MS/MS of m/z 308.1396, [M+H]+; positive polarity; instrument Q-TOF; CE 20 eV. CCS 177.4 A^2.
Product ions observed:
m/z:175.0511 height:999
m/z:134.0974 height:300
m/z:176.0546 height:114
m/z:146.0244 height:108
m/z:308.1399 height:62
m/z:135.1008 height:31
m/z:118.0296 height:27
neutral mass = 307.1321
precursor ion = C18H18N3O2+
formula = C18H17N3O2
smiles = CC1(C)CN(C(=O)c2nccc3occc23)C1c1cccnc1
